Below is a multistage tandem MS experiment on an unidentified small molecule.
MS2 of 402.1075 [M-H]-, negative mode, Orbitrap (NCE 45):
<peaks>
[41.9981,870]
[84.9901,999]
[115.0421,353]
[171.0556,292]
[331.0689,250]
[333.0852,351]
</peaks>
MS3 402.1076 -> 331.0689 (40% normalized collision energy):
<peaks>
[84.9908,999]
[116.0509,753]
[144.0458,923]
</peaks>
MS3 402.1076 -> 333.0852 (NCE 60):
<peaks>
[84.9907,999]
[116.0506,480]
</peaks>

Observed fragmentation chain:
C20H15F3N3O3- -(FH6NO2)-> C20H9F2N2O-
C20H15F3N3O3- -(C3H3NO)-> C17H12F3N2O2-
Predicted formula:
C20H16F3N3O3
Proposed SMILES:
O=C1NCCN(C(=O)c2ccc3cc[nH]c3c2)C1c1ccc(OC(F)(F)F)cc1
